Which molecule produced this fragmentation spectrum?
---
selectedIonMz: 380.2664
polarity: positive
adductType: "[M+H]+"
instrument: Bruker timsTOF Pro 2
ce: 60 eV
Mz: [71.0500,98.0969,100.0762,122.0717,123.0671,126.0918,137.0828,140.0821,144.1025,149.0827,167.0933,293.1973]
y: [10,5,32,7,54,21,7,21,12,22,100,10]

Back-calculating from [M+H]+, 380.2664 - 1.0073 yields a neutral mass of 379.2591 Da.
18 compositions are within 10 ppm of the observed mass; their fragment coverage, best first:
C19H33N5O3 +2.1 ppm, 100%
C17H38N3O4P -2.3 ppm, 91%
C17H30FN9 -4.5 ppm, 89%
C18H38ClN3O3 -2.8 ppm, 84%
C18H37NO7 +5.6 ppm, 81%
Selected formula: C19H33N5O3 (error +2.1 ppm, RDBE 6).
Given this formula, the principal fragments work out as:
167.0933 C7H11N4O+, loss of C12H23NO2
149.0827 C7H9N4+, loss of C12H25NO3
126.0918 C7H12NO+, loss of C12H22N4O2
123.0671 C5H7N4+, loss of C14H27NO3
100.0762 C5H10NO+, loss of C14H24N4O2; methylene-morpholinium
It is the C19H33N5O3 compound drawn as C(C(O)CNc1cc(NC2CCCOC2C(C)C)ncn1)N1CCOCC1.
